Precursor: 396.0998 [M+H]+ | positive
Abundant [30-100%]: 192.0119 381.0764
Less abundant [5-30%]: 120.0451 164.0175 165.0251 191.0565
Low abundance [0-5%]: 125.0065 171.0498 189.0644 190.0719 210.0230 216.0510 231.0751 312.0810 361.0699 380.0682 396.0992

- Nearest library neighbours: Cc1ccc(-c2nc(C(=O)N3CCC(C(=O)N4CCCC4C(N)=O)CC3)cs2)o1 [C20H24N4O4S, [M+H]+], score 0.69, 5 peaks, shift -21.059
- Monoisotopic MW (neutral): 395.0915
- Which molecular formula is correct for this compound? C18H16F3N3O2S
- Functional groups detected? amide, aniline nitrogen, benzene ring, furan, thiazole, trifluoromethyl
- Output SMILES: Cc1ccc(-c2nc(C(=O)Nc3ccc(N(C)C)cc3C(F)(F)F)cs2)o1
- Instrument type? Bruker timsTOF Pro 2
- Which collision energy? 40 eV
- Collision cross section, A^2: 199.9
